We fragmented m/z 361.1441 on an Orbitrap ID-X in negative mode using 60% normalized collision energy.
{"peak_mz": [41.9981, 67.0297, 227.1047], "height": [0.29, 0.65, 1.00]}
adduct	[M+Cl]-
candidate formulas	C11H22N10S (-0.8 ppm), C18H22N4O2 (+1.3 ppm), C14H30O6S (-4.9 ppm); 16 CHNOPSFCl formulas within 5 ppm
formula	C18H22N4O2
fragments	67.0297 C3H3N2-; 41.9981 CNO-
diagnostic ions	41.9981 = cyanate
smiles	CC(C)n1nccc1C(=O)NC1CCC(=O)NC1c1ccccc1
